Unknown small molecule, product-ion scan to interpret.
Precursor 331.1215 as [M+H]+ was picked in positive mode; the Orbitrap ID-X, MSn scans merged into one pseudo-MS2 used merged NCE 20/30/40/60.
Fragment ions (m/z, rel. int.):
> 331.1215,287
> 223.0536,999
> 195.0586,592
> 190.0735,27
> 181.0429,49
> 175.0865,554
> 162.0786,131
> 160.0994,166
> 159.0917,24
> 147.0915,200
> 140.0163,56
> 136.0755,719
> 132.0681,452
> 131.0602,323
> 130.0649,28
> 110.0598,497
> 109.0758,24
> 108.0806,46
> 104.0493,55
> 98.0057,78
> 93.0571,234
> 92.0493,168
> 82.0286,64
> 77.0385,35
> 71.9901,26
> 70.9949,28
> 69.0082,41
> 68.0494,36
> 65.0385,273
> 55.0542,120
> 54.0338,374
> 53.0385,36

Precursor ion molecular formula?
C16H19N4O2S+
Top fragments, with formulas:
223.0536 C10H11N2O2S+, 195.0586 C9H11N2OS+, 175.0865 C10H11N2O+
What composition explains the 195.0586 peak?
C9H11N2OS+
If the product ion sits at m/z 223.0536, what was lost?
C6H8N2
Molecular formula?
C16H18N4O2S
Anyone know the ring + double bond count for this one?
10
What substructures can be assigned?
amide, thioether, pyridine, pyrimidine
Structure, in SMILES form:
Cc1nc2n(c(=O)c1C)C(CC(=O)NCc1ccccn1)CS2
